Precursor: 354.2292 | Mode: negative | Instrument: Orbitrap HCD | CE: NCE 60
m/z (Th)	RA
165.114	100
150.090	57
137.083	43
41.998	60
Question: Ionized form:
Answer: [M-H]-
Question: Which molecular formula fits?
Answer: C20H29N5O
Question: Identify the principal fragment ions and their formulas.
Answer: 165.114 C8H13N4-; 150.090 C7H10N4-; 137.083 C6H9N4-; 41.998 CNO-
Question: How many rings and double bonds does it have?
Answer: 9
Question: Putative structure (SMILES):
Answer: Cc1ccc(C(C)(C)C(=O)N2CCC(c3nc(N(C)C)n[nH]3)CC2)cc1
